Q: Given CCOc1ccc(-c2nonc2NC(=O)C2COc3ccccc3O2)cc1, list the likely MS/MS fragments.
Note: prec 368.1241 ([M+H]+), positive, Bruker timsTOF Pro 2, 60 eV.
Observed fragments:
201.066/0.18;
173.071/0.05;
149.060/0.43;
148.076/0.06;
148.040/0.07;
147.061/0.04;
135.044/0.13;
132.044/0.04;
121.029/1.00;
119.037/0.80;
107.049/0.05;
93.034/0.17;
91.042/0.06;
81.034/0.04;
77.039/0.08
Ion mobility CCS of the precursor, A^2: 180.9
